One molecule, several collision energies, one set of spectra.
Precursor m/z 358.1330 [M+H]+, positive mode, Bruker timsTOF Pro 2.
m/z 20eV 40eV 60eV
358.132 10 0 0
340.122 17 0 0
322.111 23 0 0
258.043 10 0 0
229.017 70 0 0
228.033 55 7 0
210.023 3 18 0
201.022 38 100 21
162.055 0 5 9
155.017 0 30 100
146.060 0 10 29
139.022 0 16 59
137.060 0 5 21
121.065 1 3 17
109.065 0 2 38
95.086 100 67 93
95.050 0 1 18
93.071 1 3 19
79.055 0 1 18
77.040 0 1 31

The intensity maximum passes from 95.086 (C7H11+) at low energy to 155.017 (C7H7O2S+) at high energy.
Which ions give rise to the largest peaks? 340.122 C16H22NO5S+; 322.111 C16H20NO4S+; 258.043 C10H12NO5S+; 229.017 C9H9O5S+; 228.033 C9H10NO4S+; 210.023 C9H8NO3S+; 201.022 C8H9O4S+; 155.017 C7H7O2S+. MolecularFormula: C16H23NO6S. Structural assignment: COc1ccc(S(=O)(=O)NCC2CCCCC2O)c(CC(=O)O)c1.
